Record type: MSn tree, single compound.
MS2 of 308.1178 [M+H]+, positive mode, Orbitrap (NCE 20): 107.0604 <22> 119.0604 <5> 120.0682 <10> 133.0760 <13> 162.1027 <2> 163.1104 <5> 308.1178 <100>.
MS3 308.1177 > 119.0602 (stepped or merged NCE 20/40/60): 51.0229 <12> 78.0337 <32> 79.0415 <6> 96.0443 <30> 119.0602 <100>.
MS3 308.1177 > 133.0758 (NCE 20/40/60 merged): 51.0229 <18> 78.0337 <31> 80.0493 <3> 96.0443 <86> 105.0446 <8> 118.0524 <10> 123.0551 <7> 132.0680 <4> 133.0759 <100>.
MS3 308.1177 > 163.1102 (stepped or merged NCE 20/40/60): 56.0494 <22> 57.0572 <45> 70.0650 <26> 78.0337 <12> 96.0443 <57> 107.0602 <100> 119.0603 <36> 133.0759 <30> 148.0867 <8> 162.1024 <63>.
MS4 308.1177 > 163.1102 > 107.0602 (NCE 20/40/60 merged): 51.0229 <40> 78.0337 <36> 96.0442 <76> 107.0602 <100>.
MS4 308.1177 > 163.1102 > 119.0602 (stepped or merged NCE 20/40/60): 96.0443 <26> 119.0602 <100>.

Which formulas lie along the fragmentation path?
C13H18N5O2S+ -(C6H11N3O2S)-> C7H7N2+
C13H18N5O2S+ -(C5H9N3O2S)-> C8H9N2+
C13H18N5O2S+ -(C4H5N2O2S)-> C9H13N3+ -(C3H6N)-> C6H7N2+
C13H18N5O2S+ -(C4H5N2O2S)-> C9H13N3+ -(C2H6N)-> C7H7N2+
Formula	C13H17N5O2S
Smiles	CN(C1CN(c2ccccn2)C1)S(=O)(=O)c1cnn(C)c1
